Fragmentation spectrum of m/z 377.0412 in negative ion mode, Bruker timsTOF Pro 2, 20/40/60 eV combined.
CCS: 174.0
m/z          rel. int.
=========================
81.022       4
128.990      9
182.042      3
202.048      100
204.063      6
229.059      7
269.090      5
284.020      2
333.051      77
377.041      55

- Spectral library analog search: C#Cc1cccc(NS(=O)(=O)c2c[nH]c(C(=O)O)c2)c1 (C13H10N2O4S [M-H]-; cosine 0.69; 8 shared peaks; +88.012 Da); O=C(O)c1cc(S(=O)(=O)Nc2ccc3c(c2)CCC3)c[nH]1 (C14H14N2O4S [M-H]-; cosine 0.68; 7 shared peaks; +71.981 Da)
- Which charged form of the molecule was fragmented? [M-H]-
- Neutral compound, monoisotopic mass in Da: 378.0486
- Formula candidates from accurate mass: C14H17Cl2FN4OS (+0.2 ppm), C17H12F2N2O4S (-0.3 ppm), C18H5F3N6O (+2.1 ppm), C14H12FN6O2PS (+5.5 ppm), C14H13ClF6O3 (+7.2 ppm); 196 CHNOPSFCl formulas within 10 ppm
- Which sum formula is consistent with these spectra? C17H12F2N2O4S
- Fragment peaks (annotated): 333.051 C16H11F2N2O2S-, 204.063 C12H8F2N-, 202.048 C12H6F2N-
- What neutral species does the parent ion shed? CO2 (carbon dioxide) to 333.051
- Structure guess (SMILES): c1c(S(=O)(=O)Nc2ccc(F)cc2-c2ccc(F)cc2)c[nH]c1C(=O)O
